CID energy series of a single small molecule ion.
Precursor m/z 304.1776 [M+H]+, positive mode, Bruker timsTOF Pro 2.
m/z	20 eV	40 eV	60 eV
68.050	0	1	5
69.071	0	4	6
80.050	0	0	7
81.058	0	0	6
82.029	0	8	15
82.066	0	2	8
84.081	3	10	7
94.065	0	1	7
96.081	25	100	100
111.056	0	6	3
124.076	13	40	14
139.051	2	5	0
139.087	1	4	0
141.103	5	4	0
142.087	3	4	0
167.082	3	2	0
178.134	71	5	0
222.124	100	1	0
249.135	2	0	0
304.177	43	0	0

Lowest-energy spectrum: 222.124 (C11H16N3O2+) on top. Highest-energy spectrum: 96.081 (C6H10N+) on top.
Can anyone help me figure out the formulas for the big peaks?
222.124 C11H16N3O2+, 178.134 C10H16N3+, 124.076 C7H10NO+, 96.081 C6H10N+, 82.029 C4H4NO+
Which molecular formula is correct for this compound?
C15H21N5O2
2D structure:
Cc1cnn(CC2CCCN2CC(=O)Nc2cc(C)no2)c1
